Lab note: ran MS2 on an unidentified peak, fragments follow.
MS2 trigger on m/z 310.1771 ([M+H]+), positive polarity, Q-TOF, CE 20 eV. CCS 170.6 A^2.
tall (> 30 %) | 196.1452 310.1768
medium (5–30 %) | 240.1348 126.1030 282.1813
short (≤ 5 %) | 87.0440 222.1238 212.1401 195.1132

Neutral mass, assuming [M+H]+: 310.1771 - 1.0073 = 309.1698 Da.
We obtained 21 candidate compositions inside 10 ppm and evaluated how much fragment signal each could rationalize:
C13H28NO5P -2.2 ppm, 100%
C15H23N3O4 +3.1 ppm, 100%
C13H25F2N3OS +3.8 ppm, 99%
C13H20FN7O -4.9 ppm, 100%
C9H24N7O3P +6.5 ppm, 100%
Rather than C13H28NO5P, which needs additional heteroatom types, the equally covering C15H23N3O4 is selected (+3.1 ppm, RDBE 6).
Interpreting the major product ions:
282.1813 C14H24N3O3+, loss of carbon monoxide (CO)
240.1348 C11H18N3O3+, loss of C4H6O
222.1238 C11H16N3O2+, loss of C4H8O2
196.1452 C10H18N3O+, loss of C5H6O3
126.1030 C6H12N3+, loss of C9H12O4
87.0440 C4H7O2+, loss of C11H17N3O2
Correct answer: O1CCOCC1C(=O)N1CCCC(c2noc(C(C)C)n2)C1 with formula C15H23N3O4
